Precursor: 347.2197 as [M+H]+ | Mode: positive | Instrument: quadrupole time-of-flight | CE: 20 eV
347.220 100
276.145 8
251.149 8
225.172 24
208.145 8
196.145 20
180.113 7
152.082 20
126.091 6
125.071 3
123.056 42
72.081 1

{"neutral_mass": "346.2117", "candidate_formulas": "C19H29F3O2 (+1.3 ppm), C22H31FS (-1.8 ppm), C17H26N6O2 (+2.0 ppm), C19H32F2OS (-5.1 ppm); 29 CHNOPSFCl formulas within 10 ppm", "formula": "C17H26N6O2", "precursor_ion": "C17H27N6O2+", "groups": "amide; tertiary amine; morpholine; imidazole; pyrazole", "smiles": "[nH]1cnc(CCC(=O)NCC2OCCN(CC)C2c2ccnn2C)c1"}
